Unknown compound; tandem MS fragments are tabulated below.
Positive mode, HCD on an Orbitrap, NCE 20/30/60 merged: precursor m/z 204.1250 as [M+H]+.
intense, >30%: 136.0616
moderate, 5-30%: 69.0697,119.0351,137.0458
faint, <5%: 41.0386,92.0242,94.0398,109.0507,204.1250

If [M+H]+ is correct, the neutral compound is 204.1250 - 1.0073 = 203.1177 Da.
Filtering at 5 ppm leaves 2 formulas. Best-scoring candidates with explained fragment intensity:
C7H14FN5O -2.5 ppm, 14%
C10H13N5 +3.1 ppm, 93%
Top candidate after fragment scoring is C10H13N5 at +3.1 ppm with RDBE 7.
Explaining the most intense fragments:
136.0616 C5H6N5+, loss of isoprene (C5H8); protonated adenine
119.0351 C5H3N4+, loss of C5H11N
69.0697 C5H9+, loss of C5H5N5; prenyl cation
41.0386 C3H5+, loss of C7H9N5
The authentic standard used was Triacanthine, C10H13N5, SMILES CC(C)=CCn1cnc(N)c2ncnc1-2.
What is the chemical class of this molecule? Purines and purine derivatives
Documented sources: Sphaerophysa salsula, Gleditsia triacanthos, Bridelia balansae
